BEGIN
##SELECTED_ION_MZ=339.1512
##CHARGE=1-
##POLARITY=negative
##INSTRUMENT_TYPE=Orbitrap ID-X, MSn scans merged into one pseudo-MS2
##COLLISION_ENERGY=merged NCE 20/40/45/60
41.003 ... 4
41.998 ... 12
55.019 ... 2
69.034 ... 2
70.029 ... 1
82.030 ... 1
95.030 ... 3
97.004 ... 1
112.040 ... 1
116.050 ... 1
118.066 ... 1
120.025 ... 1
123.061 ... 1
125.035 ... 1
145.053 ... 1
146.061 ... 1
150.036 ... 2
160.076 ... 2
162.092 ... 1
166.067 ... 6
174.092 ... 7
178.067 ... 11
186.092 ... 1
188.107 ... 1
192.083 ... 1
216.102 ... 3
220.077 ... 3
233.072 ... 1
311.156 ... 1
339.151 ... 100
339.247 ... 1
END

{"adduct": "[M-H]-", "candidate_formulas": "C20H21FN2O2 (-0.7 ppm), C16H30Cl2O3 (+3.8 ppm), C17H22F2N2O3 (-4.0 ppm), C15H30ClO4P (+4.3 ppm); 23 CHNOPSFCl formulas within 5 ppm", "formula": "C20H21FN2O2", "precursor_ion": "C20H20FN2O2-", "smiles": "Cc1ccc(CN2CC(C(=O)CNc3ccc(F)cc3)CC2=O)cc1"}
